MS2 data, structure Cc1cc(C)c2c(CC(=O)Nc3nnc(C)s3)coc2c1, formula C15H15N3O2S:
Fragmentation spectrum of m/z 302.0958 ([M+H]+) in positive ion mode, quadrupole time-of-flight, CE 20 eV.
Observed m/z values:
116.028, 13
142.007, 56
159.081, 18
161.097, 5
187.076, 100
302.097, 20
